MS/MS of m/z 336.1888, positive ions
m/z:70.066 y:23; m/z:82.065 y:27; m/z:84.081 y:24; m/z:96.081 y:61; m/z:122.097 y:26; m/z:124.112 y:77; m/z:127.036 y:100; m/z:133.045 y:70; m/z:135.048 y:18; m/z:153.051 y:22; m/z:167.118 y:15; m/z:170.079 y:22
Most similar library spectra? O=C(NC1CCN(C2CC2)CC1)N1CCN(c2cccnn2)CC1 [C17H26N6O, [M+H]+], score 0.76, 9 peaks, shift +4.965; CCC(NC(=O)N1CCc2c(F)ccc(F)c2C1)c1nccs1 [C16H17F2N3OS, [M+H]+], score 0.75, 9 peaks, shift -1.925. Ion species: [M+H]+. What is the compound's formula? C18H23F2N3O. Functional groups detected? tertiary amine; urea; benzene ring; piperidine; aryl fluoride. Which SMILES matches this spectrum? C1CN(C2CC2)CCC1NC(=O)NC1CC1c1c(F)cccc1F. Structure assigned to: 1-(1-cyclopropylpiperidin-4-yl)-3-[2-(2,6-difluorophenyl)cyclopropyl]urea. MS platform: Bruker timsTOF Pro 2. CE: 60 eV. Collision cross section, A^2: 178.4.
